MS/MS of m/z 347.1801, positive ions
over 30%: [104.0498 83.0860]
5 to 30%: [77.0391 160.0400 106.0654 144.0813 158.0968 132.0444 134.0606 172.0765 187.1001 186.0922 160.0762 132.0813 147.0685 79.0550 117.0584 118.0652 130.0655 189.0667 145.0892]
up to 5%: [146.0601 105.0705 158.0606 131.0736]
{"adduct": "[M+H]+", "formula": "C19H26N2O2S", "precursor_ion": "C19H27N2O2S+", "fragments": "160.0400 C9H6NO2+; 158.0968 C11H12N+; 144.0813 C10H10N+; 132.0444 C8H6NO+; 106.0654 C7H8N+; 104.0498 C7H6N+; 83.0860 C6H11+; 77.0391 C6H5+", "diagnostic_ions": "77.0391 = phenyl", "smiles": "C=CC(C)(CC)C(=O)Nc1cccc(C(=O)N2CCSCC2)c1C", "instrument": "Bruker timsTOF Pro 2", "collision_energy": "60 eV", "ccs": "187.5"}
